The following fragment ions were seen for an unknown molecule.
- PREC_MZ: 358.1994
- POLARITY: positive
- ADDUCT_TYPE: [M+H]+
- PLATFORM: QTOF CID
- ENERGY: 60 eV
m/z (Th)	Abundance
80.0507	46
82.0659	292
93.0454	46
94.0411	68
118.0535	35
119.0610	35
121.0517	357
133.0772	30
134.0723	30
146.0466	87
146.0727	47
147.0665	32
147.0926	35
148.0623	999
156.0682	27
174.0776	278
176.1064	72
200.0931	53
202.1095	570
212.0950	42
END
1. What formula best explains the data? C17H23N7O2
2. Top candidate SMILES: CCC1C(=O)NCCN1C(=O)C1CCN(c2ccc3nncn3n2)CC1
